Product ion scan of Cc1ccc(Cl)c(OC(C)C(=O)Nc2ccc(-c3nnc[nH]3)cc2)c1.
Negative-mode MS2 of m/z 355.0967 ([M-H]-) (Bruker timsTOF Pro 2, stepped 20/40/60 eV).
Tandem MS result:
**Medium** 158.0595 [C10H8NO-] 160.0512 169.0514 [C9H5N4-]
**Tall** 141.0114 [C7H6ClO-] 213.0785 [C11H9N4O-] 283.0762 [C15H12ClN4-] 355.0970 [C18H16ClN4O2-]
Ion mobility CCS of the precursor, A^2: 189.6
